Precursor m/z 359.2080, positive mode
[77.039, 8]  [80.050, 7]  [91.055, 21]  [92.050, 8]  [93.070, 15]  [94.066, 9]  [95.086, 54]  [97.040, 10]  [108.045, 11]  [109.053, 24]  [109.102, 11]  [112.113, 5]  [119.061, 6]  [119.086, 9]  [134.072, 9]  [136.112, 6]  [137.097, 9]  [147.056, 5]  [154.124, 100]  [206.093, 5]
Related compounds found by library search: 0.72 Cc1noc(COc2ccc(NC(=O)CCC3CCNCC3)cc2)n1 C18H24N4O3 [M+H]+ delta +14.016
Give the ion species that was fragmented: [M+H]+
Mass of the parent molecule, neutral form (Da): 358.2005
Which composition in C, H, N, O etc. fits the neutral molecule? C19H26N4O3
Putative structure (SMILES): Cc1nc(COc2ccc(NC(=O)CC3(CN)CCCCC3)cc2)no1
MS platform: Bruker timsTOF Pro 2
Energy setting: 60 eV
Collision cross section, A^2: 202.0
